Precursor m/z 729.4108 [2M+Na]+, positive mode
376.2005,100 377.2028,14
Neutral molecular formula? C21H27N3O2. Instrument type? Bruker timsTOF Pro 2. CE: 40 eV. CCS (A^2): 267.6.
